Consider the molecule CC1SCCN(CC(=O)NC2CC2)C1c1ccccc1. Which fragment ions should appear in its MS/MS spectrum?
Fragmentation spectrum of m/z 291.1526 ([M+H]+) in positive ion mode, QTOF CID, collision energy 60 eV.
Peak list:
DOMINANT (30-100%) at m/z 88.0227 134.0193.
INTERMEDIATE (5-30%) at m/z 91.0555 105.0711 115.0551 116.0624 117.0710 149.0430.
MINOR (0-5%) at m/z 77.0403 79.0550 103.0550 128.0630 130.0687 147.0260.
